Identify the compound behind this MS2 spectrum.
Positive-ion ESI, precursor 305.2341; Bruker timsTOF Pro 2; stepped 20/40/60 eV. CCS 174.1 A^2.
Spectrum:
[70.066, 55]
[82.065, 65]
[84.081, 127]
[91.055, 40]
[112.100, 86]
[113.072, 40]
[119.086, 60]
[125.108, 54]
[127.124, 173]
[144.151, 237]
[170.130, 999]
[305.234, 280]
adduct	[M+H]+
formula	C17H28N4O
smiles	CCc1ccccc1CNC(=O)NCC1CN(C)CCN1C
